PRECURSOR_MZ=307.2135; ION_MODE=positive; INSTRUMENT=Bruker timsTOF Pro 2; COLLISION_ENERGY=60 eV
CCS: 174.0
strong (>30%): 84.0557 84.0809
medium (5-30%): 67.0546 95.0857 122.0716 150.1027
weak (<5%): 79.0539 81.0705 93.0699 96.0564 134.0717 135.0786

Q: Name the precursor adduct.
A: [M+H]+
Q: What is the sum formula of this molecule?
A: C16H26N4O2
Q: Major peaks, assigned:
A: 150.1027 C8H12N3+, 95.0857 C7H11+, 84.0809 C5H10N+, 84.0557 C3H6N3+, 67.0546 C5H7+
Q: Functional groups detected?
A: amide; alcohol; piperidine
Q: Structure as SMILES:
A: Cc1nc(C2CCCCN2C(=O)CC2(O)CCCCC2)n[nH]1
Q: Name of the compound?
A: 2-(1-hydroxycyclohexyl)-1-[2-(5-methyl-1H-1,2,4-triazol-3-yl)piperidin-1-yl]ethan-1-one
